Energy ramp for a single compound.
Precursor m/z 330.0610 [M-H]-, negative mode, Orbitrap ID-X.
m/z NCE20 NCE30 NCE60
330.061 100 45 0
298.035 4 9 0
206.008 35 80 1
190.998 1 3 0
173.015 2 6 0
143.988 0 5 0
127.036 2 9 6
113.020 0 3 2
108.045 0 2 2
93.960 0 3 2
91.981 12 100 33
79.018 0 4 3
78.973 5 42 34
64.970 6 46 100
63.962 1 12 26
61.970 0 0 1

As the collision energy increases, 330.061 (C14H14F2NO4S-) gives way to 64.970 (HO2S-) as the dominant ion.
1. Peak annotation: 91.981 CH2NO2S-, 78.973 HNO2S-, 64.970 HO2S-, 63.962 O2S-
2. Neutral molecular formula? C14H15F2NO4S
3. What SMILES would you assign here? COC(CNS(=O)(=O)Cc1cc(F)cc(F)c1)c1ccco1
